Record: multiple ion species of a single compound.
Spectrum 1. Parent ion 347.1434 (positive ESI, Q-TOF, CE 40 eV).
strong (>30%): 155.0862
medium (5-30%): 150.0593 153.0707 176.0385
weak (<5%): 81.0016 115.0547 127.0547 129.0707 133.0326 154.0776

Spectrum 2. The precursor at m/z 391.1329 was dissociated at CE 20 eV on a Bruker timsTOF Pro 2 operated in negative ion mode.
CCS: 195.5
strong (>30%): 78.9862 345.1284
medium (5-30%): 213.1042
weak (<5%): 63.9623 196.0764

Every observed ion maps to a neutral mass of 346.1361 from 347.1434 as [M+H]+, 346.1347 from 391.1329 as [M+HCOO]-.
Question: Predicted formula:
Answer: C18H22N2O3S
Question: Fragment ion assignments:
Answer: from the [M+H]+ precursor, 176.0385 C6H10NO3S+, 155.0862 C12H11+, 154.0776 C12H10+, 153.0707 C12H9+, 150.0593 C5H12NO2S+
Question: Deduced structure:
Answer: CC(NC(=O)N1CCC(S(C)(=O)=O)C1)c1ccc2ccccc2c1
